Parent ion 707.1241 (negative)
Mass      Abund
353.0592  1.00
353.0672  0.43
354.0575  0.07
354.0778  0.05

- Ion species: [2M-H]-
- Exact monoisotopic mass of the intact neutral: 354.0674
- Which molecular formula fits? C18H14N2O4S
- Instrument: Bruker timsTOF Pro 2
- Collision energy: 20 eV
- Collision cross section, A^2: 248.0
